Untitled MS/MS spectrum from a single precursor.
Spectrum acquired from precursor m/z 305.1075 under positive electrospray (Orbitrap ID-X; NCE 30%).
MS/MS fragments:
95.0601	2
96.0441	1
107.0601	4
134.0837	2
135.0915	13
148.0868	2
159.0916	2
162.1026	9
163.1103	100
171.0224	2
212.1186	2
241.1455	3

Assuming [M+H]+, subtracting the adduct gives 305.1075 - 1.0073 = 304.1002 Da for the neutral.
Mass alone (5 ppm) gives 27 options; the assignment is C14H16N4O2S, error +2.7 ppm, RDBE 9.
Top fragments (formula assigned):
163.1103 C9H13N3+, loss of C5H4NO2S
162.1026 C9H12N3+, loss of C5H5NO2S
135.0915 C8H11N2+, loss of C6H6N2O2S
107.0601 C6H7N2+, loss of C8H10N2O2S
Fragment-to-structure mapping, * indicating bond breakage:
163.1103 *N1CCC=C(c2cnn(C)c2)C1
162.1026 *N1CCC=C(c2cnn(C)c2)C1
107.0601 *C=C(*)c1cnn(C)c1
Pretty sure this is Cn1cc(C2=CCCN(S(=O)(=O)c3ccccn3)C2)cn1 - formula checks out as C14H16N4O2S.
